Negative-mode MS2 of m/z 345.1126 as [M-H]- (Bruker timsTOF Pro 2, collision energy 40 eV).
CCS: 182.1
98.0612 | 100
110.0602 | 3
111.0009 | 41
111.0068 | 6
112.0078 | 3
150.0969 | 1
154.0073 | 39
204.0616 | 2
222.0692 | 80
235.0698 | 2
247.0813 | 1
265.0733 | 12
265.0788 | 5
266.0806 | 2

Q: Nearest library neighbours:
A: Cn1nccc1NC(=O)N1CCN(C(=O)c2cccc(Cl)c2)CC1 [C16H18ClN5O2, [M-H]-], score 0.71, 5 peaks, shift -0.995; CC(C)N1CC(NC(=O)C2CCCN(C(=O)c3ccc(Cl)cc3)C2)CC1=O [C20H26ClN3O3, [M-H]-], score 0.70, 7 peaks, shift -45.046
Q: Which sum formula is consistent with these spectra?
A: C17H19ClN4O2
Q: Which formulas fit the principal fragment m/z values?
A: 265.0733 C14H9N4O2-, 222.0692 C12H13ClNO-, 154.0073 C7H5ClNO-, 111.0009 C6H4Cl-, 110.0602 C6H8NO-, 98.0612 C5H8NO-
Q: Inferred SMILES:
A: O=C(NCc1ncc[nH]1)C1CCCN(C(=O)c2ccc(Cl)cc2)C1
